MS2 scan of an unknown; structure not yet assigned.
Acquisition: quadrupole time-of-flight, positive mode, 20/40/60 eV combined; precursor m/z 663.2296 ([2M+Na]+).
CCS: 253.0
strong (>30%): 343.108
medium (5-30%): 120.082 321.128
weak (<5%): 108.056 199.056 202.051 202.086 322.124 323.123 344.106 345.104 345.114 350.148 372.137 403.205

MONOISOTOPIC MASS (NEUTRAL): 320.1195. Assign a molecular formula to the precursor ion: C32H40N4NaO6S2+. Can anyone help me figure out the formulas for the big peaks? 120.082 C8H10N+. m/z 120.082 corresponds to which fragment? C8H10N+. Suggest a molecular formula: C16H20N2O3S. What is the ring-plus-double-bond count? 8. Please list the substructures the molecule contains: methoxy, sulfonamide, benzene ring, pyridine. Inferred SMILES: n1ccccc1C(CC)NS(=O)(=O)c1ccc(OC)cc1C.
